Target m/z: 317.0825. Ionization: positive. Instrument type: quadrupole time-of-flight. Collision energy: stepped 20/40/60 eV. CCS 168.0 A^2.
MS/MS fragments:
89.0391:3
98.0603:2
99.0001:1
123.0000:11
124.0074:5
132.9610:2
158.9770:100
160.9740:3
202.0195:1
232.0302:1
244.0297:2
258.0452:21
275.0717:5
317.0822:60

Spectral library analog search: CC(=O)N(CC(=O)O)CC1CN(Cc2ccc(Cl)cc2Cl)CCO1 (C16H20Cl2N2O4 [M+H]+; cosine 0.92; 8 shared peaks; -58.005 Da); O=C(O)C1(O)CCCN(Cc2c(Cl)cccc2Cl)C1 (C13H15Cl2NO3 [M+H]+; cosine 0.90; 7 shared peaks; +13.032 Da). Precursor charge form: [M+H]+. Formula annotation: C14H18Cl2N2O2. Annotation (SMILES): c1ccc(CN2CCOC(CNC(C)=O)C2)c(Cl)c1Cl.
